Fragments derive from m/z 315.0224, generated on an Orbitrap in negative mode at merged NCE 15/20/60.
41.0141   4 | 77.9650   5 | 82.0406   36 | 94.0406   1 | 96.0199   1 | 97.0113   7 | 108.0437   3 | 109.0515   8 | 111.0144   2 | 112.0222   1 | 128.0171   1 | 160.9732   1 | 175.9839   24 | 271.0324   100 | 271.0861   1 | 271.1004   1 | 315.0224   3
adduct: [M-H]-
candidate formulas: C8H14FN2O6PS (+0.8 ppm), C10H12N4O4S2 (-1.0 ppm), C19H9O3P (+2.4 ppm), C9H12Cl2F2N4O2 (-2.7 ppm), C9H7F2N6O3P (+3.6 ppm); 46 CHNOPSFCl formulas within 5 ppm
formula: C10H12N4O4S2
fragments: 271.0324 C9H11N4O2S2-; 175.9839 C5H6NO2S2-; 109.0515 C4H5N4-; 97.0113 C5H5S-; 82.0406 C3H4N3-; 77.9650 NO2S-
neutral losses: CO2 (carbon dioxide) to 271.0324
smiles: Cc1cc(S(=O)(=O)NCCc2ncn[nH]2)sc1C(=O)O
